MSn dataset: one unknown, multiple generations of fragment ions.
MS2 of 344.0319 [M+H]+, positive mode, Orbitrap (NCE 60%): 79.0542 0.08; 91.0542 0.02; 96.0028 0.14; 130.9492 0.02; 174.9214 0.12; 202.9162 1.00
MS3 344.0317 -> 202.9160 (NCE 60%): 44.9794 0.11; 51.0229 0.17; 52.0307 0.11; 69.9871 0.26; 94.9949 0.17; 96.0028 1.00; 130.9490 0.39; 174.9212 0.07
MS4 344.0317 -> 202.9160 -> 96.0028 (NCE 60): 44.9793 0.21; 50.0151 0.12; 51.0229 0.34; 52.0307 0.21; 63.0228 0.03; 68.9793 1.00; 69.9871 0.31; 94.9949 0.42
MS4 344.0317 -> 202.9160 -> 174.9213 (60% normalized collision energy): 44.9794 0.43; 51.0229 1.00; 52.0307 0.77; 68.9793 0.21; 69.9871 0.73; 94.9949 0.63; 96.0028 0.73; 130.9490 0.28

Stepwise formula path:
C14H19BrNO2S+ -(C8H15NO)-> C6H4BrOS+ -(CBrO)-> C5H4S+
C14H19BrNO2S+ -(C8H15NO)-> C6H4BrOS+ -(CO)-> C5H4BrS+
1. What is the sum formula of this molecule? C14H18BrNO2S
2. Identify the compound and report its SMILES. Cc1cc(C(=O)N2CCC3(CO)CCCC23)c(Br)s1
